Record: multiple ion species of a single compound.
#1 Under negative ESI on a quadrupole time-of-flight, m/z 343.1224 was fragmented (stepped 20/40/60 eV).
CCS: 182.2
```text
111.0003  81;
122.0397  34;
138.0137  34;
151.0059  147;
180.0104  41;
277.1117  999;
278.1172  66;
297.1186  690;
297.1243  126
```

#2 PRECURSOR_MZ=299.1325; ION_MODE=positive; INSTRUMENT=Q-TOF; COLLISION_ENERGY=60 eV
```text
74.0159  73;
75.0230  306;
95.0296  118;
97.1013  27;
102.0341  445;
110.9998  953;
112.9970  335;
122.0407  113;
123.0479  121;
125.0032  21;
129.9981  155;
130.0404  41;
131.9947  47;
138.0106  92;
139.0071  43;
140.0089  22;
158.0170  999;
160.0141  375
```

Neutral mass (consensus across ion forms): 298.1242 from 343.1224 as [M+HCOO]-; 298.1252 from 299.1325 as [M+H]+
Identify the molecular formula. C15H20ClFN2O
Fragmentation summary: from the [M+HCOO]- precursor, 297.1186 C15H19ClFN2O-; 277.1117 C15H18ClN2O-; 151.0059 C7H4ClN2-; 122.0397 C7H5FN-
Output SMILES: CC1CCC(NC(=O)CNc2ccc(Cl)cc2F)CC1
